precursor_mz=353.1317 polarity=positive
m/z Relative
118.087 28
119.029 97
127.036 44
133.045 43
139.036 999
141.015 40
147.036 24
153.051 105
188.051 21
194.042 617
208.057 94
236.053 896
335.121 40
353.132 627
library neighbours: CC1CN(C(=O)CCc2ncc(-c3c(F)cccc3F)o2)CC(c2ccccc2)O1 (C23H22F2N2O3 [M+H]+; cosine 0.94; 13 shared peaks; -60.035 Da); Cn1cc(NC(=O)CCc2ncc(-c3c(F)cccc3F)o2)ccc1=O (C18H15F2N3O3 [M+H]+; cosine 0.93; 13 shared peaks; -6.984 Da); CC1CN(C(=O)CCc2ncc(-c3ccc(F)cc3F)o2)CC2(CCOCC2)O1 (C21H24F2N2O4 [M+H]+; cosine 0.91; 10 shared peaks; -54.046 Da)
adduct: [M+H]+
formula: C17H18F2N2O4
fragments: 236.053 C12H8F2NO2+, 208.057 C11H8F2NO+, 194.042 C10H6F2NO+
smiles: O=C(CCc1ncc(-c2c(F)cccc2F)o1)NCC1COCCO1
instrument: Bruker timsTOF Pro 2
collision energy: 20/40/60 eV combined
ccs: 186.6
